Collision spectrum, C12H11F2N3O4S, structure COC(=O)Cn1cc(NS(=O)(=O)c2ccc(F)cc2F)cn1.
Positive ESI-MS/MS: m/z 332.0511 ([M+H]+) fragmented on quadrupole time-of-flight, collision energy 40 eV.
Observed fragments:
[
272.0299 <0.236> C10H8F2N3O2S+
176.9827 <0.365> C6H3F2O2S+
160.9872 <0.604>
154.0616 <0.245> C6H8N3O2+
126.0668 <0.647>
96.0562 <1.000>
95.0487 <0.166>
72.0452 <0.367>
]
Ion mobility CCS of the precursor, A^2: 170.9
